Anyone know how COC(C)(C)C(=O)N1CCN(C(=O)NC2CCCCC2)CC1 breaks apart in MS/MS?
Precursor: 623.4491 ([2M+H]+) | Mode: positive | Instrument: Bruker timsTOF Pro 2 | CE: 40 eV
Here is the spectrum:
strong (>30%): 187.1445 [C9H19N2O2+] 312.2299 [C16H30N3O3+]
medium (5-30%): 155.1188 [C8H15N2O+] 212.1737 [C11H22N3O+]
weak (<5%): 127.1241 [C7H15N2+]
CCS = 262.3
